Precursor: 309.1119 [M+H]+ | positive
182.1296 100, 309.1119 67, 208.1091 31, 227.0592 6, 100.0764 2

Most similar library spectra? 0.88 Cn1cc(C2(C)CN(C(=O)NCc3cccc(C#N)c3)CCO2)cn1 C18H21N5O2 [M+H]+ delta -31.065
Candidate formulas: C14H17ClN4O2 (+2.0 ppm), C17H15F3O2 (+7.2 ppm), C17H21FS2 (-7.3 ppm), C17H13FN4O (-8.8 ppm); 54 CHNOPSFCl formulas within 10 ppm
Molecular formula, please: C14H17ClN4O2
Telltale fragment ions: 100.0764 = methylene-morpholinium
Which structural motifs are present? amide; morpholine; pyrazole; aryl chloride
What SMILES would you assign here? Cc1cnn(CC2CN(C(=O)c3cc(Cl)c[nH]3)CCO2)c1
Instrument: Bruker timsTOF Pro 2
CE: 20 eV
CCS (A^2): 170.1
